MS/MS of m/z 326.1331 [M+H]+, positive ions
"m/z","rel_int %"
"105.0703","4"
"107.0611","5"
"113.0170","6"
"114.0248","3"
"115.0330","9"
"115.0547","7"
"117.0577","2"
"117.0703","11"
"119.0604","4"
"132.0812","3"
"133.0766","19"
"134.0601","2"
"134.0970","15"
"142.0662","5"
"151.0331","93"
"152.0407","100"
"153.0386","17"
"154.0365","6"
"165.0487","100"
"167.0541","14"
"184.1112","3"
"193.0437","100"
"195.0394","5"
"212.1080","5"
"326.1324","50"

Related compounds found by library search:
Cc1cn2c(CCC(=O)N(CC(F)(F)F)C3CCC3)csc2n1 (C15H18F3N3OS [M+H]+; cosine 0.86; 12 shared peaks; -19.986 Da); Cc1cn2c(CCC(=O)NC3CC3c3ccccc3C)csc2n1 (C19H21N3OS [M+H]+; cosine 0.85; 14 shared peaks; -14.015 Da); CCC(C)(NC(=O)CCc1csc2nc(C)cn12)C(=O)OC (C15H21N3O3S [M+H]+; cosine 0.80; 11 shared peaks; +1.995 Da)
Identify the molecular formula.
C18H19N3OS
Main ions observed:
193.0437 C9H9N2OS+; 165.0487 C8H9N2S+; 152.0407 C7H8N2S+; 151.0331 C7H7N2S+; 142.0662 C10H8N+; 134.0970 C9H12N+; 117.0703 C9H9+; 115.0547 C9H7+
If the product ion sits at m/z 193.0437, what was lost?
C9H11N
Identified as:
N-({bicyclo[4.2.0]octa-1,3,5-trien-7-yl}methyl)-3-{6-methylimidazo[2,1-b][1,3]thiazol-3-yl}propanamide
Annotation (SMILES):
Cc1cn2c(CCC(=O)NCC3Cc4ccccc43)csc2n1
Instrument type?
Bruker timsTOF Pro 2
CE:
40 eV
Collision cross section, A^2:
175.7
